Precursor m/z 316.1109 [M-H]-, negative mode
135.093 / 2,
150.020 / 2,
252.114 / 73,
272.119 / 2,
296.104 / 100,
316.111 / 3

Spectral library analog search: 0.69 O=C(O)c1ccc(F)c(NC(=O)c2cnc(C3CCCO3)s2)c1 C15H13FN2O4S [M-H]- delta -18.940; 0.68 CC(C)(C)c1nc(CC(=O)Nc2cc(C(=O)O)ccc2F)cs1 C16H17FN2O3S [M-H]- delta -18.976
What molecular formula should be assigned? C16H16FN3O3
What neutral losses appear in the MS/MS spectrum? FH (hydrogen fluoride) to 296.104
Inferred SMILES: c1(C)ncc(C(=O)Nc2cc(C(=O)O)ccc2F)c(C(C)C)n1
Instrument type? Bruker timsTOF Pro 2
Collision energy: 20 eV
Collision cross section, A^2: 253.5
